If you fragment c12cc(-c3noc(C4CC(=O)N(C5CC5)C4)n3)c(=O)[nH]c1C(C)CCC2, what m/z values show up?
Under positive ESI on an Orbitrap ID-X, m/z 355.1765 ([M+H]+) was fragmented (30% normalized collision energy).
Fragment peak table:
m=204.1134 i=100
m=124.0757 i=10
m=258.1241 i=7
m=355.1766 i=7
m=286.1192 i=5
m=70.0651 i=5
